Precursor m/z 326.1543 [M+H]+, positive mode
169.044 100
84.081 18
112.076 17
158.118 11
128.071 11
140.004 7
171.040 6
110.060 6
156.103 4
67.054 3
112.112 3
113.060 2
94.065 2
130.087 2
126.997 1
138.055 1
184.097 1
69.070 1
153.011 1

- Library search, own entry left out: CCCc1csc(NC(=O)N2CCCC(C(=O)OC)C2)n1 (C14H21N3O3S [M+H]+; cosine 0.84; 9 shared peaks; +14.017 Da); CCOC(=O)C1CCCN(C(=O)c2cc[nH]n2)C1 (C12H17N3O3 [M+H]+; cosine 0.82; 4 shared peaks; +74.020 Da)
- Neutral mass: 325.1460
- Top-ranked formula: C15H23N3O3S
- Index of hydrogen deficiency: 6
- Elucidated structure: CCOC(=O)C1CCN(C(=O)Nc2nc(CCC)cs2)CC1
- Instrument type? Bruker timsTOF Pro 2
- Energy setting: 40 eV
- Collision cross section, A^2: 183.1
